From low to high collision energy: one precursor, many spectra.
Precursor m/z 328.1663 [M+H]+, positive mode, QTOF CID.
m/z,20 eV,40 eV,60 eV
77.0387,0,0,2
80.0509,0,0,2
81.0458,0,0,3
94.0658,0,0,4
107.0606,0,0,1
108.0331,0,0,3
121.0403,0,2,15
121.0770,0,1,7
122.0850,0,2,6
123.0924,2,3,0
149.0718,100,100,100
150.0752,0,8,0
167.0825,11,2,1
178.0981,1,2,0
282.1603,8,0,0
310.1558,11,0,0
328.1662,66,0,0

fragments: 310.1558 C18H20N3O2+; 149.0718 C8H9N2O+; 121.0403 C6H5N2O+
formula: C18H21N3O3
smiles: CC(CNC(=O)c1cnn2c1CCCC2)(C(=O)O)c1ccccc1
